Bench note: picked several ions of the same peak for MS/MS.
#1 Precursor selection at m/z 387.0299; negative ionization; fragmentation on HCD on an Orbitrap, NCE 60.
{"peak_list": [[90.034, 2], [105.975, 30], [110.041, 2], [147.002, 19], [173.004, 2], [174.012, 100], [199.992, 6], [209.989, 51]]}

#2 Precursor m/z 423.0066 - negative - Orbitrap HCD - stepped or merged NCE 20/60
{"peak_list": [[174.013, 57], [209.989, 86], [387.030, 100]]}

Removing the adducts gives 388.0372 from 387.0299 as [M-H]-, 388.0372 from 423.0066 as [M+Cl]-.
Question: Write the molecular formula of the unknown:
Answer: C15H12ClF3N4OS
Question: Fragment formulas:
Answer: from the [M-H]- precursor, 209.989 C8H5ClN3S-
Question: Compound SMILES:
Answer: O=C(Nc1cnc(-c2ccc(Cl)s2)nc1)N1CC2CC2(C(F)(F)F)C1
